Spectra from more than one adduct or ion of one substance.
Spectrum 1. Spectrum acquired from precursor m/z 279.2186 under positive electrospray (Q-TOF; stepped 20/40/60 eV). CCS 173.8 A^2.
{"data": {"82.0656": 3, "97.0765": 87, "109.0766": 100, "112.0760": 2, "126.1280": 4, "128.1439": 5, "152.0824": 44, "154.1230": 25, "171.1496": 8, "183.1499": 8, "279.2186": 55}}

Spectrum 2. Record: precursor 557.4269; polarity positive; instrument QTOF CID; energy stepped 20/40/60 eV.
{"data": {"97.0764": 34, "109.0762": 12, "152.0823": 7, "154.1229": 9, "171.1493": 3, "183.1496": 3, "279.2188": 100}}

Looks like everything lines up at 278.2113 from 279.2186 as [M+H]+; 278.2098 from 557.4269 as [2M+H]+ neutral.
{"formula": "C15H26N4O", "fragments": "from the [M+H]+ precursor, 171.1496 C9H19N2O+; 154.1230 C9H16NO+; 152.0824 C7H10N3O+; 109.0766 C6H9N2+; 97.0765 C5H9N2+", "smiles": "Cc1n[nH]c(C)c1CNC(=O)N1CCC(C)CC(C)C1"}
